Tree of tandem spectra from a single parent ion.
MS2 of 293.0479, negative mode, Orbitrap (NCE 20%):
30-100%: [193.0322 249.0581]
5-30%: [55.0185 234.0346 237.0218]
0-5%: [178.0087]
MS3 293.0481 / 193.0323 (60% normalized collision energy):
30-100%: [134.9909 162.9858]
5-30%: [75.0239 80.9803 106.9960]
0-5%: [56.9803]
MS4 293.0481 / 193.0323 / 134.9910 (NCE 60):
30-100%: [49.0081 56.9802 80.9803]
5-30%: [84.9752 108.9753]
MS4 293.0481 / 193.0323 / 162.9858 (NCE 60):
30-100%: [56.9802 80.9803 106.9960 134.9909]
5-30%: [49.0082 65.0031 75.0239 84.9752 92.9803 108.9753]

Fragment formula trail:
C14H13O5S-, minus C4H4O3 gives C10H9O2S-, minus C3H6O gives C7H3OS-
C14H13O5S-, minus C4H4O3 gives C10H9O2S-, minus C2H6 gives C8H3O2S-
What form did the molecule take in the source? [M-H]-
Which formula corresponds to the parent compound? C14H14O5S
Classification: 1-benzothiophenes
Resolved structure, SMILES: COc1cc2cc(C(=O)CCC(=O)O)sc2cc1OC
Chemical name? MSA-2
